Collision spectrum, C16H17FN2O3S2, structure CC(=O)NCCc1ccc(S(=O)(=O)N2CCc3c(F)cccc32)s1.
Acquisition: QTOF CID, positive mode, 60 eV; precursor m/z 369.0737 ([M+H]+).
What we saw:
109.0453 0.16
135.0494 0.02
136.0562 1.00
137.0636 0.47
152.0513 0.05
